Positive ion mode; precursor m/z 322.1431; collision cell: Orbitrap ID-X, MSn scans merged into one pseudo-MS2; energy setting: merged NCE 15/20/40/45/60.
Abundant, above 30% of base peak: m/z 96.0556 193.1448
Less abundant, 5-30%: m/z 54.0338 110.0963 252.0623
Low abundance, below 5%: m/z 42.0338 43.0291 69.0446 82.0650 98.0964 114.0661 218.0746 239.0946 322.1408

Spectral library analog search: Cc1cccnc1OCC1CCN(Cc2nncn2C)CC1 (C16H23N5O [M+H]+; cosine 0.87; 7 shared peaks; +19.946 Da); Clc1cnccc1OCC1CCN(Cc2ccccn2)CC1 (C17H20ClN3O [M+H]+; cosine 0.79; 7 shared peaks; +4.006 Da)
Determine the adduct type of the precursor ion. [M+H]+
Which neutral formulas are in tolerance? C15H20ClN5O (+0.6 ppm), C9H21F2N3O7 (+3.3 ppm), C14H24ClNO5 (+4.7 ppm); 21 CHNOPSFCl formulas within 5 ppm
Empirical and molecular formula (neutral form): C15H20ClN5O
Looking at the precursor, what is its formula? C15H21ClN5O+
Which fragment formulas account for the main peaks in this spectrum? 239.0946 C12H16ClN2O+; 193.1448 C10H17N4+; 110.0963 C7H12N+; 96.0556 C4H6N3+; 54.0338 C3H4N+
Note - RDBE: 8
What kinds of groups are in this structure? tertiary amine, pyridine, piperidine, aryl chloride
Output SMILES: Cn1ncnc1CN1CCC(COc2ccncc2Cl)CC1
